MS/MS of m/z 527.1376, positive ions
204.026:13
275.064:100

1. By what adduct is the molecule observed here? [2M+Na]+
2. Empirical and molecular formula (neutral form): C11H12N2O5
3. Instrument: Bruker timsTOF Pro 2
4. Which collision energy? 20/40/60 eV combined
5. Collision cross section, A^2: 224.3
